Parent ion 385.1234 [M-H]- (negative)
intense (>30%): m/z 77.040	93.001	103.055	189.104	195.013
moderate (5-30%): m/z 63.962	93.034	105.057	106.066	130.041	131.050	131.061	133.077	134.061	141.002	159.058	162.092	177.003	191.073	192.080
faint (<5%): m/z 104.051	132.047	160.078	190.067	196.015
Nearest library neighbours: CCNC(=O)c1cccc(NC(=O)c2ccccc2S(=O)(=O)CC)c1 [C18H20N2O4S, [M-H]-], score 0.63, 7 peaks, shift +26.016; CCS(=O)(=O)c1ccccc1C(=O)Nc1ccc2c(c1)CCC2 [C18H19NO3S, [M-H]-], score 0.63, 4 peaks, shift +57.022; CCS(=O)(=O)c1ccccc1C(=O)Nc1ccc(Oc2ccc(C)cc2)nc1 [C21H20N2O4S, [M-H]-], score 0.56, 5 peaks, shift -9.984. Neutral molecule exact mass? 386.1300. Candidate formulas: C16H25ClF2O6 (-0.2 ppm), C20H22N2O4S (+1.7 ppm), C18H24FO6P (+3.2 ppm), C17H23ClF4O3 (+9.0 ppm); 140 CHNOPSFCl formulas within 10 ppm. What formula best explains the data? C20H22N2O4S. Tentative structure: CCS(=O)(=O)c1ccccc1C(=O)Nc1cc(C(=O)NC2CC2)ccc1C. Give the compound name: N-cyclopropyl-3-[2-(ethanesulfonyl)benzamido]-4-methylbenzamide. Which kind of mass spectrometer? Bruker timsTOF Pro 2. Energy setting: 60 eV. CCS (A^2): 194.8.
